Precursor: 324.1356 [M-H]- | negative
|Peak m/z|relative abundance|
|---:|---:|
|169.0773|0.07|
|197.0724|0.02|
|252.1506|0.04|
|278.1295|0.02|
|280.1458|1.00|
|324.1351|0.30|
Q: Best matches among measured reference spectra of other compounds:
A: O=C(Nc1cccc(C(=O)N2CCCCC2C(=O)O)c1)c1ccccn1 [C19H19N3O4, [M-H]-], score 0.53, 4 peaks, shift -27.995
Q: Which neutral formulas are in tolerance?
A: C10H21ClFN7O2 (-0.2 ppm), C18H19N3O3 (+0.7 ppm), C13H22F3N3OS (-2.1 ppm), C10H24ClN7OS (-7.0 ppm); 39 CHNOPSFCl formulas within 10 ppm
Q: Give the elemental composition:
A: C18H19N3O3
Q: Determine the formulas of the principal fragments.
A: 280.1458 C17H18N3O-; 252.1506 C16H18N3-; 169.0773 C11H9N2-
Q: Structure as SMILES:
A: Cc1nc(-c2ccccc2)ncc1C(=O)N1CCCCC1C(=O)O
Q: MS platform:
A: Bruker timsTOF Pro 2
Q: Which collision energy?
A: 20 eV
Q: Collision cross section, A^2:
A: 183.1
